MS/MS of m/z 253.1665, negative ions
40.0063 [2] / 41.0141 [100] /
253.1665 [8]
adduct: [M-H]-
neutral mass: 254.1743
formula: C12H22N4O2
smiles: CCCCC(CC)CNC(=O)c1nn(C)c(=O)[nH]1
instrument: Orbitrap ID-X
collision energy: NCE 30%
